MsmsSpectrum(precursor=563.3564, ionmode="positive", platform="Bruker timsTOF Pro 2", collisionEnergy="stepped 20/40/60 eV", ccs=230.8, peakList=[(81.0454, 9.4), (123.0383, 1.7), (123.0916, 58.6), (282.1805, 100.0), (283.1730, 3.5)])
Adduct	[2M+H]+
Formula	C14H23N3O3
Rdbe	5
Smiles	COCC1(C(=O)O)CCCN1Cc1cnn(C(C)C)c1
Name	2-(methoxymethyl)-1-{[1-(propan-2-yl)-1H-pyrazol-4-yl]methyl}pyrrolidine-2-carboxylic acid
